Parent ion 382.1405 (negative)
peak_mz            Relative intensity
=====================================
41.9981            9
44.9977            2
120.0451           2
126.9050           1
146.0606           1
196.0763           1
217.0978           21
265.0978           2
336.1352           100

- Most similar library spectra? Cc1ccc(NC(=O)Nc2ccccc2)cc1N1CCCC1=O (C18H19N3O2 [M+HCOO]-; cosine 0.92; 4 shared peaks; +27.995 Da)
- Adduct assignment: [M+HCOO]-
- Formula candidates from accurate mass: C9H17F2N9O3 (+0.2 ppm), C19H19N3O3 (-1.0 ppm), C13H20N7O2P (+2.0 ppm), C12H19N9OS (-3.1 ppm); 24 CHNOPSFCl formulas within 5 ppm
- Determine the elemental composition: C19H19N3O3
- From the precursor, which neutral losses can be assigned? CH2O2 (formic acid from the adduct) to 336.1352
- In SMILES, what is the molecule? O=C1CCN(C(=O)c2ccc(C(=O)Nc3ccccc3)cc2)CCN1
- Instrument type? Orbitrap ID-X, MSn scans merged into one pseudo-MS2
- Collision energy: stepped or merged NCE 15/20/40/60
